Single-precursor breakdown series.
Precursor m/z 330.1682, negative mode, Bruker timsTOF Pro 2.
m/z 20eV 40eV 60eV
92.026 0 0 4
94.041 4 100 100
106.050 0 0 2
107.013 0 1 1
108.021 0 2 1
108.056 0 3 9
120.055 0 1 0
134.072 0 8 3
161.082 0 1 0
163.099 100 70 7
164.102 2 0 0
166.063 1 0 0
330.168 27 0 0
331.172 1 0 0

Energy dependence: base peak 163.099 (C8H11N4-) at low CE -> 94.041 (C4H4N3-) at high CE.
- What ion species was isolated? [M-H]-
- Formula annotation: C15H21N7O2
- SMILES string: COCCn1cc(NC(=O)N2CCN(c3ncccn3)CC2)cn1
